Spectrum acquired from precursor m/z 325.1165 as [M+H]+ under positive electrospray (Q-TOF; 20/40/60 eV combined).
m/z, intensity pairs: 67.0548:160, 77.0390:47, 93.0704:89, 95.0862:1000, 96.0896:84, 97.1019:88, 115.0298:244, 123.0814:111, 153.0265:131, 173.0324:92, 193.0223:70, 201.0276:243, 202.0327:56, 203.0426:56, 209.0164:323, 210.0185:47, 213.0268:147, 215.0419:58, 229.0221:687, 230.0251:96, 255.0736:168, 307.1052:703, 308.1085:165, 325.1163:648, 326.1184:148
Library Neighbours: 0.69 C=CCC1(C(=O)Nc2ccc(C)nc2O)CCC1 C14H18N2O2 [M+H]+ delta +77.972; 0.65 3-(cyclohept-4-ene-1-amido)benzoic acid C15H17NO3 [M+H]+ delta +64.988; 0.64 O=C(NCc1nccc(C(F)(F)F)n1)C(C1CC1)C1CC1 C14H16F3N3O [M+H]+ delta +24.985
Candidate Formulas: C16H15F3N2O2 (+2.0 ppm), C15H26Cl2OS (+3.3 ppm), C21H18ClF (+3.4 ppm), C16H18F2N2OS (-4.8 ppm); 63 CHNOPSFCl formulas within 10 ppm
Formula: C16H15F3N2O2
Fragments: 307.1052 C16H14F3N2O+; 229.0221 C9H4F3N2O2+; 209.0164 C9H3F2N2O2+; 201.0276 C8H4F3N2O+; 95.0862 C7H11+
Smiles: C(F)(F)(F)c1nc2c(NC(=O)C(C3CC3)C3CC3)cccc2o1
Name: 2,2-dicyclopropyl-N-[2-(trifluoromethyl)-1,3-benzoxazol-4-yl]acetamide
